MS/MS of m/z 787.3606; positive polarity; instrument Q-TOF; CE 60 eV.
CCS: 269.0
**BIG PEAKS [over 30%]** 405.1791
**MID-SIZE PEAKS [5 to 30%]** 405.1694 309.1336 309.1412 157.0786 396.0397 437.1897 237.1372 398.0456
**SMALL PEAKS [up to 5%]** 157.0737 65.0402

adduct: [2M+Na]+
neutral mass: 382.1868
formula: C20H25F3N2O2
precursor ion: C40H50F6N4NaO4+
fragments: 309.1412 C16H19F2N2O2+, 157.0737 C8H10N2Na+
groups: amide, benzene ring, piperazine, trifluoromethyl
smiles: O=C(CC1CCCCC1)N1CCN(C(=O)c2cccc(C(F)(F)F)c2)CC1
